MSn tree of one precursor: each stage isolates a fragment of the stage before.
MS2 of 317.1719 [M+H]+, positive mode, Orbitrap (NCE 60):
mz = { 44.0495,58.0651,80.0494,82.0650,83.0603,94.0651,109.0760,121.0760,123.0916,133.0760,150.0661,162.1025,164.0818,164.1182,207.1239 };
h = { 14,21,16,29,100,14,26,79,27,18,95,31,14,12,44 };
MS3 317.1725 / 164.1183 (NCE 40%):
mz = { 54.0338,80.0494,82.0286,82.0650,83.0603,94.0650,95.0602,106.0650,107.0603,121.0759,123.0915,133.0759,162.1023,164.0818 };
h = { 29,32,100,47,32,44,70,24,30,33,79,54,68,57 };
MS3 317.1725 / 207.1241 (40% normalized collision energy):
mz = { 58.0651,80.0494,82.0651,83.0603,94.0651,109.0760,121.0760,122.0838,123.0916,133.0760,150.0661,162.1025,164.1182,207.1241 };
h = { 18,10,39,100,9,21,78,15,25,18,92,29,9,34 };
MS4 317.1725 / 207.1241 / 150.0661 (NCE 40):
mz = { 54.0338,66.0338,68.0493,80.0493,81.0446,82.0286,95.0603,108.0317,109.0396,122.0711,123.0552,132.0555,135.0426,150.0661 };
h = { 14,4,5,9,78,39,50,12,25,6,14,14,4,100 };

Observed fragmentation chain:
C15H21N6O2+, minus C6H7N3O2 gives C9H14N3+
C15H21N6O2+, minus C5H6N2O gives C10H15N4O+, minus C3H7N gives C7H8N3O+
{"formula": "C15H20N6O2", "smiles": "CN1CC(NC(=O)c2nc(C3CC3)no2)C(c2cncn2C)C1"}
